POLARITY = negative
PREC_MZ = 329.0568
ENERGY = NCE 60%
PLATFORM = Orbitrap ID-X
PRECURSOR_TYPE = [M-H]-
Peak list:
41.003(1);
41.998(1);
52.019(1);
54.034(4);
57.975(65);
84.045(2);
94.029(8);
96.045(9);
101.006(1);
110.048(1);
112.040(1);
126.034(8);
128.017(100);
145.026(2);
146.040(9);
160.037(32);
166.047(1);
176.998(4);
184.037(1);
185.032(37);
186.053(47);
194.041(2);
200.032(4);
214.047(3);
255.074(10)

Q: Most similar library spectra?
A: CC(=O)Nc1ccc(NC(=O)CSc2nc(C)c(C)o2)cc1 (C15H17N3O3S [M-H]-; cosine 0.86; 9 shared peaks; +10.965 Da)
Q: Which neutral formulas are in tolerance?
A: C14H13F3N2O2S (-2.7 ppm), C12H7F5N6 (-3.5 ppm), C15H17F2O2PS (-4.3 ppm); 50 CHNOPSFCl formulas within 5 ppm
Q: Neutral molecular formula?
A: C14H13F3N2O2S
Q: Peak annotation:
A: 186.053 C9H7F3N-, 128.017 C5H6NOS-, 57.975 CNS-
Q: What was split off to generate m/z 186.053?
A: C5H5NO2S
Q: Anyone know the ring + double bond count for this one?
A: 8
Q: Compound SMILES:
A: Cc1nc(SCC(=O)Nc2cccc(C(F)(F)F)c2)oc1C
